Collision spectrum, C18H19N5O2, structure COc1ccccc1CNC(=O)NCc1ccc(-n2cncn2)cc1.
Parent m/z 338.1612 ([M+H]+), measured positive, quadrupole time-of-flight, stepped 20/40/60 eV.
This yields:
201.078 [1.00] C10H9N4O+
338.162 [0.93] C18H20N5O2+
159.080 [0.16]
131.061 [0.15] C8H7N2+
175.098 [0.07] C9H11N4+
121.065 [0.05] C8H9O+
146.069 [0.04]
89.039 [0.03] C7H5+
CCS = 194.7
